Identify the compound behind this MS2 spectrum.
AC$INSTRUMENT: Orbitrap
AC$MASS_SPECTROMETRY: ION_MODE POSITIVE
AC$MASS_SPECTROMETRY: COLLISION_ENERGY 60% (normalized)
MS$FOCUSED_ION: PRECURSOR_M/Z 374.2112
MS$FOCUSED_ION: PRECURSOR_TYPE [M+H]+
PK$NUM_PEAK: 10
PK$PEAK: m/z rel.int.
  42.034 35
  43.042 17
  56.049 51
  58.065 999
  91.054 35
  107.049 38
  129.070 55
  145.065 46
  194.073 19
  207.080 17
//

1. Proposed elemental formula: C25H27NO2
2. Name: Endoxifen
3. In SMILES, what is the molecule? CCC(=C(c1ccc(O)cc1)c1ccc(OCCNC)cc1)c1ccccc1
